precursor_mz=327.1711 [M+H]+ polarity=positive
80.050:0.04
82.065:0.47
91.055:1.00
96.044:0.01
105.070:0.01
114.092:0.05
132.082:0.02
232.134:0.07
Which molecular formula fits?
C19H22N2O3
Which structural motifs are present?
amide, methoxy, benzene ring, pyridine, pyrrolidine
Which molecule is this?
1-[(2S,4R)-4-methoxy-2-[(pyridin-3-yloxy)methyl]pyrrolidin-1-yl]-2-phenylethan-1-one
Please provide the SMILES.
COC1CC(COc2cccnc2)N(C(=O)Cc2ccccc2)C1
MS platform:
Bruker timsTOF Pro 2
Collision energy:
60 eV
CCS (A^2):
250.7
